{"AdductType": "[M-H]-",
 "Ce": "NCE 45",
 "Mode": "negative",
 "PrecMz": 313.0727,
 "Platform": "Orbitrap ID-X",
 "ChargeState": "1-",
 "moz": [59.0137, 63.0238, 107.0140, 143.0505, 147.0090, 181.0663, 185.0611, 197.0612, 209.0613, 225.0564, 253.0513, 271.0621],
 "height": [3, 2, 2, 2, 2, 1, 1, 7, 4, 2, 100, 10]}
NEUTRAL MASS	314.0790
FORMULA	C17H14O6
FRAGMENTS	271.0621 C15H11O5-, 253.0513 C15H9O4-, 197.0612 C13H9O2-
CLASS	Phenylpropanoids and polyketides > Flavonoids
NP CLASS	Shikimates and Phenylpropanoids; Flavonoids
SMILES	CC(=O)OC1C(=O)c2c(O)cc(O)cc2OC1c1ccccc1
